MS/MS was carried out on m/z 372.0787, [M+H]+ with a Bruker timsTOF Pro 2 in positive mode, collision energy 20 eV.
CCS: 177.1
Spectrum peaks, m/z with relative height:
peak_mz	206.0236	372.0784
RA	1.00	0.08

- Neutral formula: C15H18ClN3O4S
- Structure, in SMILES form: Cn1ncc(C(=O)O)c1S(=O)(=O)NC(C)(C)Cc1ccccc1Cl
